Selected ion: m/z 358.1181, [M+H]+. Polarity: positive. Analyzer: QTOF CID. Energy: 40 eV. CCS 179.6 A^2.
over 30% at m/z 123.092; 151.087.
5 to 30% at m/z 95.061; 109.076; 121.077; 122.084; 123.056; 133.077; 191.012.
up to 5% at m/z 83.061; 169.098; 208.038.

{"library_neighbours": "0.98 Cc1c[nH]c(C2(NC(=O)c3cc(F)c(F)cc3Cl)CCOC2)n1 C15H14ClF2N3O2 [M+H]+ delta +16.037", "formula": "C16H15F4N3O2", "smiles": "Cc1c[nH]c(C2(NC(=O)c3cccc(C(F)(F)F)c3F)CCOC2)n1", "name": "2-fluoro-N-[3-(4-methyl-1H-imidazol-2-yl)oxolan-3-yl]-3-(trifluoromethyl)benzamide"}
